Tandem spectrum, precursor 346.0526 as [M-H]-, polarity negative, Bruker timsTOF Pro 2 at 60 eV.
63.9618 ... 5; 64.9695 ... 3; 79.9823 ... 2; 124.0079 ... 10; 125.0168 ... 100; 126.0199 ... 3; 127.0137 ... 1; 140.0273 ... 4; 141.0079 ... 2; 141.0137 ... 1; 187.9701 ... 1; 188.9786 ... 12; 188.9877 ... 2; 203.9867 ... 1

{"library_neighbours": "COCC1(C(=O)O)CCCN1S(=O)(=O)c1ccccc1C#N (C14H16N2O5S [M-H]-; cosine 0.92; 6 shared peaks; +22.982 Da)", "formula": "C14H18ClNO5S", "smiles": "COCC1(C(=O)O)CCCN1S(=O)(=O)c1ccc(Cl)c(C)c1"}
